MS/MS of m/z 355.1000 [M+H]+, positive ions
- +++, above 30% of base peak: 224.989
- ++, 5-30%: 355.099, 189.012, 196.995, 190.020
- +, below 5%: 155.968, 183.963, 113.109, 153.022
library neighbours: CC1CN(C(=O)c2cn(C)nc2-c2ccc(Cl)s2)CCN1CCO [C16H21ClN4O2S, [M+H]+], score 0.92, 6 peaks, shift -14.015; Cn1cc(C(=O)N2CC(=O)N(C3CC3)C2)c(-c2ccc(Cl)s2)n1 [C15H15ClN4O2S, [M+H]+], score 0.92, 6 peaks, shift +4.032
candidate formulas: C15H21F3O2S2 (-2.2 ppm), C15H19ClN4O2S (+2.8 ppm), C10H19ClF4N4OS (+6.5 ppm); 117 CHNOPSFCl formulas within 10 ppm
formula: C15H19ClN4O2S
smiles: Cn1cc(C(=O)N2CCN(CCO)CC2)c(-c2ccc(Cl)s2)n1
instrument: Bruker timsTOF Pro 2
collision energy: 20/40/60 eV combined
ccs: 180.2
